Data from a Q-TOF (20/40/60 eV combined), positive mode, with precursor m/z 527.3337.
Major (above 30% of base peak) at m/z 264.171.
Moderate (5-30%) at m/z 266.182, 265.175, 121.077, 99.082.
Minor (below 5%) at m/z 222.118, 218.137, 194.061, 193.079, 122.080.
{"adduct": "[2M+H]+", "formula": "C14H21N3O2", "precursor_ion": "C28H43N6O4+", "groups": "amide; imidazole", "smiles": "CC1(C(=O)NC2CCc3[nH]cnc3C2)CCCOC1", "name": "3-methyl-N-(4,5,6,7-tetrahydro-1H-1,3-benzodiazol-5-yl)oxane-3-carboxamide"}
